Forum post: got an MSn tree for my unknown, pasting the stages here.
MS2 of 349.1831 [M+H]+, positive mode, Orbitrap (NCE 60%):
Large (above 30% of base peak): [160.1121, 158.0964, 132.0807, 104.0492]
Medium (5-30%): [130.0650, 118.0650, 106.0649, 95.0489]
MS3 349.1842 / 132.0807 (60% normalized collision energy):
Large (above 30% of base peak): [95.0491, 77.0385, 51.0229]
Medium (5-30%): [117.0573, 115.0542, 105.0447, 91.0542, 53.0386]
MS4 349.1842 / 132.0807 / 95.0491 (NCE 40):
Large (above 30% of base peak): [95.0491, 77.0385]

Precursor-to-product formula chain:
C18H23F2N4O+, minus C9H13F2N3O gives C9H10N+
FORMULA: C18H22F2N4O
SMILES: CN(C(=O)c1ccnn1CC(F)F)C1CCCN(c2ccccc2)C1
